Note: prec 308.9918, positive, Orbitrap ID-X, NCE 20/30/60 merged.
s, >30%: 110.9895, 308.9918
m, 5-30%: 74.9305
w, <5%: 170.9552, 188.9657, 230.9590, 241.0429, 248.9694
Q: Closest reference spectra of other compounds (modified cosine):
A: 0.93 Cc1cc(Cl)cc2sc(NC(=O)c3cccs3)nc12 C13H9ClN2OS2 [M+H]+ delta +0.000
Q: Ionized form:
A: [M+H]+
Q: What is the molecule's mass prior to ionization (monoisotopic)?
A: 307.9845
Q: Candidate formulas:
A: C13H9ClN2OS2 (+0.1 ppm), C10H5Cl2F3N4 (+0.6 ppm), C8H2Cl2N10 (+1.4 ppm); 38 CHNOPSFCl formulas within 5 ppm
Q: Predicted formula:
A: C13H9ClN2OS2
Q: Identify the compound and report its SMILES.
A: Cc1cc2sc(NC(=O)c3cccs3)nc2cc1Cl
